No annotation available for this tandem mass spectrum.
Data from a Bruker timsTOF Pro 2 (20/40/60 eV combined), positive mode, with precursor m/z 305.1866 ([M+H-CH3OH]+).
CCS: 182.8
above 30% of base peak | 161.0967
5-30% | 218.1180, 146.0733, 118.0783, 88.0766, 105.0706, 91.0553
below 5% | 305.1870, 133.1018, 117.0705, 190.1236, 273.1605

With [M+H-CH3OH]+ as the ion type, we get M = 305.1866 + 31.0189 = 336.2055.
Only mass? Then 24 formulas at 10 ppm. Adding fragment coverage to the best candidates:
C18H28N2O4 +1.9 ppm, 93%
C13H29ClN6O2 +4.4 ppm, 17%
C12H29N6O3P +4.9 ppm, 32%
C11H25FN8O3 +6.5 ppm, 91%
C14H24N8O2 +9.9 ppm, 76%
Equal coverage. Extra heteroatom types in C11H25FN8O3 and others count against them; C18H28N2O4 stands (+1.9 ppm, RDBE 6).
Working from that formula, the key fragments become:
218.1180 C13H16NO2+, loss of C4H9NO
161.0967 C11H13O+, loss of C6H12N2O2
146.0733 C10H10O+, loss of C7H15N2O2
118.0783 C9H10+, loss of C8H15N2O3
88.0766 C4H10NO+, loss of C13H15NO2
Pieces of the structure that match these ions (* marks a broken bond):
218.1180 *C(=O)CNC(=O)c1ccc(C(C)(C)C)cc1
161.0967 *C(=O)c1ccc(C(C)(C)C)cc1
The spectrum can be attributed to 2-[(4-tert-butylphenyl)formamido]-N-(1,1-dimethoxypropan-2-yl)acetamide, C18H28N2O4, C(=O)(NCC(=O)NC(C)C(OC)OC)c1ccc(C(C)(C)C)cc1.
